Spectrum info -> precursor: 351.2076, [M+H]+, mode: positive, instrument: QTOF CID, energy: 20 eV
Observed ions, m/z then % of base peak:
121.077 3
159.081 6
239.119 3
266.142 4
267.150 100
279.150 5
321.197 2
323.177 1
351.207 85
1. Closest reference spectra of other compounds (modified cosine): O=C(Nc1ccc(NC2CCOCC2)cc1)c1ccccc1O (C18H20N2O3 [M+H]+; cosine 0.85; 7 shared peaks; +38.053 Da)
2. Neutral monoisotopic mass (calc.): 350.1994
3. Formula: C22H26N2O2
4. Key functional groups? amide, aniline nitrogen, benzene ring
5. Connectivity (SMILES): O=C(Nc1ccc(NC2CCOCC2)cc1)c1ccc(C2CCC2)cc1
